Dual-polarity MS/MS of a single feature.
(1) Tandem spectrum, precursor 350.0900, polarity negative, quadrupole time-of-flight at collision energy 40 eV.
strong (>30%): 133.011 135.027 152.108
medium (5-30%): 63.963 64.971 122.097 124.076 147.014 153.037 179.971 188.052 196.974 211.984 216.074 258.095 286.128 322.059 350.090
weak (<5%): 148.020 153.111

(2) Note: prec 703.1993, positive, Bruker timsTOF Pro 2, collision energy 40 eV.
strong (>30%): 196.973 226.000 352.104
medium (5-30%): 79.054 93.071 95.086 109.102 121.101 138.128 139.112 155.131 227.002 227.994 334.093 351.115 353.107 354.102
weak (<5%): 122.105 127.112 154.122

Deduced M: 351.0973 from 350.0900 as [M-H]-; 351.0960 from 703.1993 as [2M+H]+.
Suggest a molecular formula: C17H21NO3S2. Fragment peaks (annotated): from the [M-H]- precursor, 211.984 C8H6NO2S2-, 152.108 C9H14NO-, 135.027 C8H7S-, 133.011 C8H5S-, 122.097 C8H12N-. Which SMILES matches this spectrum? S(=O)(=O)(NCC1CCOC2(CCC2)C1)c1csc2ccccc12.
